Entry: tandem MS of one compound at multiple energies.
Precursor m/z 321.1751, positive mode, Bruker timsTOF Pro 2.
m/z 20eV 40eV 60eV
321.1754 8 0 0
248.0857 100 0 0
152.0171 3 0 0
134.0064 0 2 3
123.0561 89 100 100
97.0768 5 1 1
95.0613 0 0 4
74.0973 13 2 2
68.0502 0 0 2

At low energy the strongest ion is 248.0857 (C12H14N3OS+), but at high energy 123.0561 (C6H7N2O+) outgrows it.
Q: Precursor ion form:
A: [M+H]+
Q: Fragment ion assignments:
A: 248.0857 C12H14N3OS+, 123.0561 C6H7N2O+, 74.0973 C4H12N+
Q: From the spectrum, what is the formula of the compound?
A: C16H24N4OS
Q: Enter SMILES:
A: c1(C(CNC(=O)c2c(C)cnn2C)N(CC)CC)ccsc1
